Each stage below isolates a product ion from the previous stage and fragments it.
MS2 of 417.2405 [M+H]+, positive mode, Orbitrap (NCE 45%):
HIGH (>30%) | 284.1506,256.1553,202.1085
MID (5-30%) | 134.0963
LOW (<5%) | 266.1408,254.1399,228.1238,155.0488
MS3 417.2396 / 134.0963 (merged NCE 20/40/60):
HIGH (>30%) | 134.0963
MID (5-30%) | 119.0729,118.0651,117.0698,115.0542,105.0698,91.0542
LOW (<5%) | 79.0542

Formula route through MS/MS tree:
C24H29N6O+, minus C15H17N5O gives C9H12N+
Formula	C24H28N6O
Name	2-{1-[4-(3,5-DIMETHYL-1H-PYRAZOL-1-YL)PYRIMIDIN-2-YL]PIPERIDINE-4-CARBONYL}-1,2,3,4-TETRAHYDROISOQUINOLINE
Smiles	Cc1cc(C)n(-c2ccnc(N3CCC(C(=O)N4CCc5ccccc5C4)CC3)n2)n1
